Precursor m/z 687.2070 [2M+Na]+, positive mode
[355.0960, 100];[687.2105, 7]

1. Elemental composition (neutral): C19H13FN4O
2. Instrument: Bruker timsTOF Pro 2
3. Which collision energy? stepped 20/40/60 eV
4. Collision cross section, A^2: 248.1
